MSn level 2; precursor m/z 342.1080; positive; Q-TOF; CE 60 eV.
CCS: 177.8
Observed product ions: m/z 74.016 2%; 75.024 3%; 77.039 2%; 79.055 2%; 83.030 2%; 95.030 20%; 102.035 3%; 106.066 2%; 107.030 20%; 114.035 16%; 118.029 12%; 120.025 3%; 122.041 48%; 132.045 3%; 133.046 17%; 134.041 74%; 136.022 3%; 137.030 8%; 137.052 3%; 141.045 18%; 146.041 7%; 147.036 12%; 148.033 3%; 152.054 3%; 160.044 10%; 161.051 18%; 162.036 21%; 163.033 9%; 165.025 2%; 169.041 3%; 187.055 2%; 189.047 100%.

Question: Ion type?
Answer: [M+H]+
Question: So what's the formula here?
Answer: C18H16FN3OS
Question: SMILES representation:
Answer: CSc1cccc(N(C)C(=O)c2cnn(-c3ccccc3F)c2)c1
